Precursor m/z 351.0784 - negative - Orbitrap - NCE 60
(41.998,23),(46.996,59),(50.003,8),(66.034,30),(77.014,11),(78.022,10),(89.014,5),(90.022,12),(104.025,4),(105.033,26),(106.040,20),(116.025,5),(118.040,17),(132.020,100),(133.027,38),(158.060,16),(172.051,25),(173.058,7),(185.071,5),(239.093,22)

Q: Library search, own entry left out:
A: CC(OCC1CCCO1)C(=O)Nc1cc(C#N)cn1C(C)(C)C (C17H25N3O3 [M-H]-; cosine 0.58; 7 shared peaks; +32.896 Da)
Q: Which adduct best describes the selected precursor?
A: [M+Cl]-
Q: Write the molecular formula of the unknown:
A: C14H16N6OS
Q: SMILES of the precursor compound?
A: CSCCC(C(=O)Nc1ccn2nnnc2c1)n1cccc1
